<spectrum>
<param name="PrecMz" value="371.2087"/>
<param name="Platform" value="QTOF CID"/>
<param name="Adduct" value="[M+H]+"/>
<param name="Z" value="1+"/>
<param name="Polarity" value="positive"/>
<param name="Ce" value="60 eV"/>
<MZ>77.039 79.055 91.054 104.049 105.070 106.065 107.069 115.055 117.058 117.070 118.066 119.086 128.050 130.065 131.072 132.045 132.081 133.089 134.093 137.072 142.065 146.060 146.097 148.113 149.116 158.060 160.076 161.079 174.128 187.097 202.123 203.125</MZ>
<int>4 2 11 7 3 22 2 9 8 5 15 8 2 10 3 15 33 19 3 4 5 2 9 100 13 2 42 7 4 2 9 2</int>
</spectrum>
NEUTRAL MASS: 370.2005
PRECURSOR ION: C20H27N4O3+
FRAGMENTS: 160.076 C10H10NO+; 148.113 C10H14N+; 133.089 C9H11N+; 132.081 C9H10N+; 106.065 C7H8N+
FORMULA: C20H26N4O3
RDBE: 10
SMILES: CC(=O)NC(C)(C)c1noc(C2CC(=O)N(c3cccc(C(C)C)c3)C2)n1
